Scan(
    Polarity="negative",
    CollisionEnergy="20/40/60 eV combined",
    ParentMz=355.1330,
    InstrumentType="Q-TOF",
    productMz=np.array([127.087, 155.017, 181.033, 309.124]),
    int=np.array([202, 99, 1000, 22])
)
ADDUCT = [M+HCOO]-
NEUTRAL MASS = 310.1351
CANDIDATE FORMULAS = C15H22N2O3S (-1.0 ppm), C13H27O4PS (-6.4 ppm), C13H19FN6S (-9.0 ppm); 39 CHNOPSFCl formulas within 10 ppm
FORMULA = C15H22N2O3S
FRAGMENTS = 181.033 C9H9O2S-; 155.017 C7H7O2S-; 127.087 C6H11N2O-
SMILES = c1ccc(CS(=O)(=O)CCNC(=O)NC2CCCC2)cc1
